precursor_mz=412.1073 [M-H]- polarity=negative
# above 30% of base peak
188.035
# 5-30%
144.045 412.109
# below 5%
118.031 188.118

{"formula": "C21H20ClN3O4", "precursor_ion": "C21H19ClN3O4-", "rdbe": "13", "smiles": "O=C1Nc2ccccc2OC1CC(=O)N1CCN(C(=O)c2cccc(Cl)c2)CC1", "instrument": "Bruker timsTOF Pro 2", "collision_energy": "20 eV", "ccs": "197.4"}
